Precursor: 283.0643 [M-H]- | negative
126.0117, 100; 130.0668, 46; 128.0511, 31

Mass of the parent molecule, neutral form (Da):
284.0716
What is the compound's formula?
C16H13ClN2O
What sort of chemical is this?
Organoheterocyclic compounds / Indoles and derivatives
Molecular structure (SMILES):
O=C(Cc1c[nH]c2ccccc12)Nc1ccc(Cl)cc1
Instrument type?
Bruker timsTOF Pro 2
Energy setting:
40 eV
CCS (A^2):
166.5
